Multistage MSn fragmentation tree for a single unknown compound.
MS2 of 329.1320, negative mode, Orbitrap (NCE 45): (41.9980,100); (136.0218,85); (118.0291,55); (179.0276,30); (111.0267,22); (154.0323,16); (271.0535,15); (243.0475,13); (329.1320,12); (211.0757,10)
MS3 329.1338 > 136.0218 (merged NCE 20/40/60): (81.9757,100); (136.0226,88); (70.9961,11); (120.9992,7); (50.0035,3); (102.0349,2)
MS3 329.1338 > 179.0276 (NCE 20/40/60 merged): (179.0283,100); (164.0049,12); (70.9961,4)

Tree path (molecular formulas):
C18H21N2O2S- -(C11H15NO2)-> C7H6NS-
C18H21N2O2S- -(C10H14O)-> C8H7N2OS-
1. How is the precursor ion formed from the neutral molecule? [M-H]-
2. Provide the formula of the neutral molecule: C18H22N2O2S
3. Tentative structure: CCCCOc1cccc(C=NNC(=O)c2csc(C)c2C)c1
